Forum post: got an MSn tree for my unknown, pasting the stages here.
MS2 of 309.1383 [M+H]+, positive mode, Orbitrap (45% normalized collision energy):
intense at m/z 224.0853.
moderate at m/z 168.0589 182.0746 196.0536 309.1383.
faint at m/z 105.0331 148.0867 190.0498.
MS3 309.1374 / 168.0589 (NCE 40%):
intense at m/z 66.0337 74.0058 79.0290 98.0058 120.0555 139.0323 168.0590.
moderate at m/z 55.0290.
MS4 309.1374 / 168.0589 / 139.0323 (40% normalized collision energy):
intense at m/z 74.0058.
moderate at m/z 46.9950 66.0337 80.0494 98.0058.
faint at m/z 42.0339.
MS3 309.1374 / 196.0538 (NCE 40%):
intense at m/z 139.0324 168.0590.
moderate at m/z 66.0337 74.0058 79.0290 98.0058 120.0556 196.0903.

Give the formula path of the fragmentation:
C14H21N4O2S+, minus C7H11NO2 gives C7H10N3S+, minus CH3N gives C6H7N2S+
C14H21N4O2S+, minus C6H11NO gives C8H10N3OS+
What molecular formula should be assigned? C14H20N4O2S
What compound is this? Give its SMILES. CSc1nc(C)cc(N2CCOC(C(=O)NC3CC3)C2)n1
